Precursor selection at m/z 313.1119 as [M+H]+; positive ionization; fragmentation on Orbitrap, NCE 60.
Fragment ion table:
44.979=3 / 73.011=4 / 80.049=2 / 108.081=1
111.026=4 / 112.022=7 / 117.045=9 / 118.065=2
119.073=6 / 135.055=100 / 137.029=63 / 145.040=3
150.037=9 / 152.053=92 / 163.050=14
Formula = C16H16N4OS
Smiles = Cc1csc(C2CCCN2C(=O)c2ccc3cc[nH]c3n2)n1
